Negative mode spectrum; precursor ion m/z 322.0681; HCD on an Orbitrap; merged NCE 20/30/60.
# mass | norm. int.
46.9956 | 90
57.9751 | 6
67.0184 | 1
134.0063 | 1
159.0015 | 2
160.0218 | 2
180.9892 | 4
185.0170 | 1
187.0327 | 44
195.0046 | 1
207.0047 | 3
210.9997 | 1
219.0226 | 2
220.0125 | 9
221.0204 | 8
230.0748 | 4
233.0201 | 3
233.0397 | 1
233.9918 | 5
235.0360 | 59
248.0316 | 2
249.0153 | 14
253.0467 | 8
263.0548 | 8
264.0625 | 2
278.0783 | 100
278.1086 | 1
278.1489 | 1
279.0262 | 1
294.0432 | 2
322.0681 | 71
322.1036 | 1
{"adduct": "[M-H]-", "formula": "C14H17N3O2S2", "fragments": "278.0783 C13H16N3S2-; 235.0360 C11H11N2S2-; 46.9956 CH3S-", "neutral_losses": "CO2 (carbon dioxide) to 278.0783", "smiles": "CSc1nc(N(C)CC(=O)O)c2c3c(sc2n1)CCCC3"}
